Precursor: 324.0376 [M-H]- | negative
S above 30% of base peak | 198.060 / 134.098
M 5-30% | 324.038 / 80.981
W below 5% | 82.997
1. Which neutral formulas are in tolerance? C14H15NO4S2 (+1.9 ppm), C10H16Cl2F3NO3 (-3.3 ppm), C14H16ClN3S2 (-7.8 ppm), C8H15ClF3N3O3S (-8.0 ppm); 84 CHNOPSFCl formulas within 10 ppm
2. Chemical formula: C14H15NO4S2
3. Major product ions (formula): 198.060 C9H12NO2S-; 134.098 C9H12N-; 80.981 C4HS-
4. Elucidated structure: c1(C(=O)O)csc(S(=O)(=O)Nc2ccccc2C(C)C)c1
5. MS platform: Bruker timsTOF Pro 2
6. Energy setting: stepped 20/40/60 eV
7. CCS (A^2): 171.4
